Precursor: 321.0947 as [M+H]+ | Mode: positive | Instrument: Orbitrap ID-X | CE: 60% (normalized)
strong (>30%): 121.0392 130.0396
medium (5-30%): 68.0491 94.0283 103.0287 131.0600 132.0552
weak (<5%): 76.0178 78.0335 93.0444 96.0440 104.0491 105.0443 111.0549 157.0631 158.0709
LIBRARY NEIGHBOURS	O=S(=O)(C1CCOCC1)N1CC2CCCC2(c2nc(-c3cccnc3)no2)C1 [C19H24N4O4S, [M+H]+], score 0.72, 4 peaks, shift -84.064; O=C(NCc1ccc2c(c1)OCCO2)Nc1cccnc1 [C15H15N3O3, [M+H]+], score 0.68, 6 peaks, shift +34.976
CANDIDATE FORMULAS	C8H8F4N10 (+1.5 ppm), C15H19F3S2 (-1.9 ppm), C15H11F3N4O (-3.3 ppm); 38 CHNOPSFCl formulas within 5 ppm
FORMULA	C15H11F3N4O
SMILES	N#Cc1ncccc1N1CC(Oc2ccnc(C(F)(F)F)c2)C1
